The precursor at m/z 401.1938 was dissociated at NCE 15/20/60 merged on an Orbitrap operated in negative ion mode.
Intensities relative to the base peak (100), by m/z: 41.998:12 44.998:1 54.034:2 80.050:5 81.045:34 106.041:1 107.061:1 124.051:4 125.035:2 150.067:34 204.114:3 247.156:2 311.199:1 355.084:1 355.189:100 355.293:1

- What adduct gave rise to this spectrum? [M+HCOO]-
- Candidate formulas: C23H26F2O (+1.2 ppm), C18H24N6O2 (-1.3 ppm), C12H29ClN6O4 (+4.8 ppm); 26 CHNOPSFCl formulas within 5 ppm
- Anyone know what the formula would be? C18H24N6O2
- What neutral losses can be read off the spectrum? CH2O2 (formic acid from the adduct) to 355.189
- Motif-indicating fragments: 41.998 = cyanate
- Propose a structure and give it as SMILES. Cc1cn[nH]c1C(=O)N1CCN(C(=O)c2[nH]ncc2C)C2CCCCC21
